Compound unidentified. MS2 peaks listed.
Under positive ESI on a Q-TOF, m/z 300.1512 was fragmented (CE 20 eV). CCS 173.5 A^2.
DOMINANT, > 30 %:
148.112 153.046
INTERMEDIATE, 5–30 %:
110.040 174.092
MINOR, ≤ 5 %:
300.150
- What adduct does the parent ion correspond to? [M+H]+
- From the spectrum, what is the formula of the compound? C17H18FN3O
- Proposed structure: C1c2ccc(C)cc2CCN1C(=O)NCc1ncccc1F
- Substance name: N-[(3-fluoropyridin-2-yl)methyl]-6-methyl-1,2,3,4-tetrahydroisoquinoline-2-carboxamide
